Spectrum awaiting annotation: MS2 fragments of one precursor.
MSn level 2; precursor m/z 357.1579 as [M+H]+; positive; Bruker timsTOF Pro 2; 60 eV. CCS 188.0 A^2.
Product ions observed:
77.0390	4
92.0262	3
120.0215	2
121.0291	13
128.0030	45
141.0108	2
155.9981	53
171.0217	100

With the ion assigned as [M+H]+, the free molecule has mass 357.1579 - 1.0073 = 356.1506.
Elemental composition C17H25ClN2O4 (+1.0 ppm, RDBE 6), picked from 69 formulas within 10 ppm.
Candidate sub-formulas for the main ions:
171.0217 C8H8ClO2+, loss of C9H18N2O2
155.9981 C7H5ClO2+, loss of C10H21N2O2
128.0030 C6H5ClO+, loss of C11H21N2O3
121.0291 C7H5O2+, loss of C10H21ClN2O2
77.0390 C6H5+, loss of C11H21ClN2O4; phenyl
In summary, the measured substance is CCCOc1c(Cl)cc(CN2CCOC(C)C2C(N)=O)cc1OC, of composition C17H25ClN2O4.
